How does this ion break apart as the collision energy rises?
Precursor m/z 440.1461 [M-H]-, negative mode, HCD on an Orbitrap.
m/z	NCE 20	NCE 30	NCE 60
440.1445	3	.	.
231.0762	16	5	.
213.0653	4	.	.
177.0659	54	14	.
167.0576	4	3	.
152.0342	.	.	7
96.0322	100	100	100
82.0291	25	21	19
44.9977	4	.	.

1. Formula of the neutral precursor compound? C22H23N3O7
2. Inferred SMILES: COc1cc(NC(=O)C2C3C=CC4(CN(c5cc(C)on5)C(=O)C24)O3)cc(OC)c1OC
